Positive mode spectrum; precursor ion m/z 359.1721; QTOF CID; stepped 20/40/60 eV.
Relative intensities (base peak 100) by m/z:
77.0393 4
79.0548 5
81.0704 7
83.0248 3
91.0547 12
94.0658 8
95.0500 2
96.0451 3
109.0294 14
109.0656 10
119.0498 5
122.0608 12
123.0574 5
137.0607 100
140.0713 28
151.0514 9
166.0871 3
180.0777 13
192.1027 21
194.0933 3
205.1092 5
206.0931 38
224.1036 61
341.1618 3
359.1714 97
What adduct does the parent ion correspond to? [M+H]+. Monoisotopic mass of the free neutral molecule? 358.1641. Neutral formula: C18H22N4O4. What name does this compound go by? 4-(3-methyl-1,2,4-oxadiazol-5-yl)-1-{1-[3-(propan-2-yl)furan-2-carbonyl]azetidin-3-yl}pyrrolidin-2-one. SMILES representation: Cc1noc(C2CC(=O)N(C3CN(C(=O)c4occc4C(C)C)C3)C2)n1.
